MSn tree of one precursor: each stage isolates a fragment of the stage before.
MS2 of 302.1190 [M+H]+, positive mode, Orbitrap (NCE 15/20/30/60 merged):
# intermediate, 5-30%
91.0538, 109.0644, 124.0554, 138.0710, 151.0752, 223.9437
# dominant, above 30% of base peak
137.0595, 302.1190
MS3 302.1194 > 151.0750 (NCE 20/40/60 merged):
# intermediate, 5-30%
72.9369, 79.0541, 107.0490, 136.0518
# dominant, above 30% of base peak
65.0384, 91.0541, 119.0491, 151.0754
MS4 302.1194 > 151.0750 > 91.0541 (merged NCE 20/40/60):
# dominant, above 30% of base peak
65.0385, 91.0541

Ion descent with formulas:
C17H17FNO3+ -(C8H6FNO)-> C9H11O2+ -(C2H4O2)-> C7H7+
Elemental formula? C17H16FNO3
Annotated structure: COc1cccc2c1OC(C)C(=O)N(c1ccccc1F)C2
